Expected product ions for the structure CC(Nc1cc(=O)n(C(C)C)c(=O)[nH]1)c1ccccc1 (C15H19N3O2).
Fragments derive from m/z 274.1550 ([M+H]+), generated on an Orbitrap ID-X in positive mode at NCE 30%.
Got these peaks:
85.0393	4	C3H5N2O+
105.0695	71	C8H9+
128.0451	100	C4H6N3O2+
170.0922	3	C7H12N3O2+
232.1079	20	C12H14N3O2+
